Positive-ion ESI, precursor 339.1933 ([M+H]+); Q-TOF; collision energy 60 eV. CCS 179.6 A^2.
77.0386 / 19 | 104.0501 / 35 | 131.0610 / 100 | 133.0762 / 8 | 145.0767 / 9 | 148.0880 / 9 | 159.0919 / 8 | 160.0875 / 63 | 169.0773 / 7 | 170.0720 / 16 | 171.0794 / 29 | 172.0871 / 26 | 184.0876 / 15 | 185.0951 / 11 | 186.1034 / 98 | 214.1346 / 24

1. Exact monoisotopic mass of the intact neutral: 338.1855
2. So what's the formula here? C18H22N6O
3. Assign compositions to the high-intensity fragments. 214.1346 C13H16N3+; 186.1034 C11H12N3+; 184.0876 C11H10N3+; 172.0871 C10H10N3+; 170.0720 C10H8N3+; 160.0875 C9H10N3+; 131.0610 C8H7N2+; 104.0501 C7H6N+
4. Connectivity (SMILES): CNC(=O)c1ccn(C2CCCN(c3cc(C)nc(C)c3C#N)C2)n1
